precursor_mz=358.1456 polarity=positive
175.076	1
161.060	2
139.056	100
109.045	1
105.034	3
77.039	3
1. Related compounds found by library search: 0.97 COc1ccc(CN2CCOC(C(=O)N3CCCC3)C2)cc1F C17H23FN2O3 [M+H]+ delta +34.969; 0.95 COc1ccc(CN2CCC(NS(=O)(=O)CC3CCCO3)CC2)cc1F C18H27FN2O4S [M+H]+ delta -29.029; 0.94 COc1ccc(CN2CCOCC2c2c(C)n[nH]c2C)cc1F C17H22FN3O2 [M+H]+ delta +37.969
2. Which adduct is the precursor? [M+H]+
3. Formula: C20H20FNO4
4. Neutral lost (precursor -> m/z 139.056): C12H13NO3
5. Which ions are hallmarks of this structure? 77.039 = phenyl
6. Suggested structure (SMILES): C(C(=O)N(C)Cc1ccc(OC)c(F)c1)c1coc2cc(OC)ccc12
7. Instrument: Bruker timsTOF Pro 2
8. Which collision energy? 40 eV
9. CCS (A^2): 187.0
